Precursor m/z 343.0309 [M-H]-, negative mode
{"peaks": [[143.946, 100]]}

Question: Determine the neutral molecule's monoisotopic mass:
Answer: 344.0372
Question: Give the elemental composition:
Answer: C13H17BrN2O4
Question: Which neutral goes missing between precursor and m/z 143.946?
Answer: C9H13NO4
Question: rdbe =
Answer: 6
Question: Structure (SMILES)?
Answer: CCn1cc(Br)cc1C(=O)N1CCOC(CC(=O)O)C1
Question: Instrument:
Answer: Bruker timsTOF Pro 2
Question: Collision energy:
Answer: 40 eV
Question: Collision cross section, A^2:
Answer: 192.1
